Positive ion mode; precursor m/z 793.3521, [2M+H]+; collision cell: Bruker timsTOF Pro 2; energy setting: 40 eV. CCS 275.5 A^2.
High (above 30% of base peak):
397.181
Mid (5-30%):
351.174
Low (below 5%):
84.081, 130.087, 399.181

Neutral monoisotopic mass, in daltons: 396.1719. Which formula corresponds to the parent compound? C19H28N2O5S. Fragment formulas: 351.174 C18H27N2O3S+. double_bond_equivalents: 7. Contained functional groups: carboxylic acid, amide, sulfonamide, benzene ring, pyrrolidine. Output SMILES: CCN(CC)S(=O)(=O)c1ccc(CCC(=O)N2CCC(C)(C(=O)O)C2)cc1.
